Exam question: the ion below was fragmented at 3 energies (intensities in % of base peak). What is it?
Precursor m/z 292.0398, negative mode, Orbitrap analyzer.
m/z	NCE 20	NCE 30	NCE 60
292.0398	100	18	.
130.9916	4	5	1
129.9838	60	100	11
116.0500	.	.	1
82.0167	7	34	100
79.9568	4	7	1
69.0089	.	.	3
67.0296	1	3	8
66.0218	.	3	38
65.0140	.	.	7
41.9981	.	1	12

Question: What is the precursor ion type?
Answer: [M-H]-
Question: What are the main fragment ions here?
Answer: 129.9838 C3H2N2O2S-; 66.0218 C3H2N2-
Question: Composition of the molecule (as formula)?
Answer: C12H11N3O4S
Question: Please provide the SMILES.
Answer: O=C(O)c1ccc2c(c1)CCN2S(=O)(=O)c1cnc[nH]1
